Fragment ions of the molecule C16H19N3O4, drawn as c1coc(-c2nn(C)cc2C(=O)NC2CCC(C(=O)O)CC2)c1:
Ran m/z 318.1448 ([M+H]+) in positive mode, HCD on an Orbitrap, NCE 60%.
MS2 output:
42.034 69 C2H4N+
79.054 44 C6H7+
81.070 212 C6H9+
92.049 21 C6H6N+
106.028 42
119.060 142 C7H7N2+
134.023 90
147.055 297 C8H7N2O+
175.050 999 C9H7N2O2+
